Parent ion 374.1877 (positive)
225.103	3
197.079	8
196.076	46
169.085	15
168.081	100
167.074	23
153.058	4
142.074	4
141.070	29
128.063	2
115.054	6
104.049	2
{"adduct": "[M+H]+", "neutral_mass": "373.1790", "formula": "C23H23N3O2", "precursor_ion": "C23H24N3O2+", "fragments": "196.076 C13H10NO+, 168.081 C12H10N+, 167.074 C12H9N+, 153.058 C11H7N+", "smiles": "c1ccccc1-c1ccc(C(=O)NCC(=O)Nc2ccccc2CC)c(C)n1", "instrument": "Bruker timsTOF Pro 2", "collision_energy": "60 eV", "ccs": "205.5"}
